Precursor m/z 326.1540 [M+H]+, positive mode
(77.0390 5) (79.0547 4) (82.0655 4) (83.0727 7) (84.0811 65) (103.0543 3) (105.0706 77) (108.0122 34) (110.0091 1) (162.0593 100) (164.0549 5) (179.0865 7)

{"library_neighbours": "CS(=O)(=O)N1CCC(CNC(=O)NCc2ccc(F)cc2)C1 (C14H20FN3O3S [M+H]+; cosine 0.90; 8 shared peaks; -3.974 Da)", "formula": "C15H23N3O3S", "smiles": "Cc1ccccc1CNC(=O)NC1CCN(S(C)(=O)=O)CC1", "instrument": "Bruker timsTOF Pro 2", "collision_energy": "40 eV", "ccs": "171.8"}
